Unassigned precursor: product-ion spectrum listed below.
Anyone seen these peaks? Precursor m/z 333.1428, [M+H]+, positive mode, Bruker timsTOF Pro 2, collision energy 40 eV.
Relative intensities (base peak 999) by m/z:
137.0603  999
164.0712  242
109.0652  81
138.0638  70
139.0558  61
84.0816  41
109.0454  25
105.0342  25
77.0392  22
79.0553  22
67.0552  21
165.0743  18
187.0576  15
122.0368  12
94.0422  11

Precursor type [M+H]+; M(neutral) = 333.1428 - 1.0073 = 332.1355 Da.
Taking C15H19F3N2O3 from the 61 candidates at 10 ppm (+2.2 ppm error, RDBE 6).
Formulas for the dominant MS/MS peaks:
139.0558 C8H8FO+, loss of C7H12F2N2O2
109.0652 C7H9O+, loss of C8H11F3N2O2
84.0816 C5H10N+, loss of C10H10F3NO3
Candidate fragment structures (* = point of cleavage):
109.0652 *c1ccc(OC)cc1*
84.0816 *NC1CCCC1*
The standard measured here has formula C15H19F3N2O3 and structure C1CC(F)C(NC(=O)NCc2cc(OC)ccc2OC(F)F)C1.
